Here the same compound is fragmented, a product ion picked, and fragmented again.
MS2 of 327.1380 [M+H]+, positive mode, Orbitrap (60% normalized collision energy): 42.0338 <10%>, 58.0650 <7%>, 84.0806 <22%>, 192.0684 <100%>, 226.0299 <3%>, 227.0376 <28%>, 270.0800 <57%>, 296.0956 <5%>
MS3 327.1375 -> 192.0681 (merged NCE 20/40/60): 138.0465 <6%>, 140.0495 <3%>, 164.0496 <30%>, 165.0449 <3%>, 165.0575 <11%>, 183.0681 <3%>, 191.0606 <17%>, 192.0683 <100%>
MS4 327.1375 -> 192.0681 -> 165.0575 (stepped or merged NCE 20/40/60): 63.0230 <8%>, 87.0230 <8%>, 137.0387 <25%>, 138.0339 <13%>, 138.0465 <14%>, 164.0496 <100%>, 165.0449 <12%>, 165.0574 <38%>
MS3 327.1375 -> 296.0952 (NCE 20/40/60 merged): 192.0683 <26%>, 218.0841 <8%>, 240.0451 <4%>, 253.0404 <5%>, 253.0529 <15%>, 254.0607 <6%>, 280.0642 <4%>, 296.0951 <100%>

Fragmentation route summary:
C18H20ClN4+ -(C5H12ClN2)-> C13H8N2+ -(CHN)-> C12H7N+
C18H20ClN4+ -(CH5N)-> C17H15ClN3+
FORMULA	C18H19ClN4
CLASS	Dibenzodiazepines
SMILES	CN1CCN(C2=Nc3cc(Cl)ccc3Nc3ccccc32)CC1
NAME	clozapine
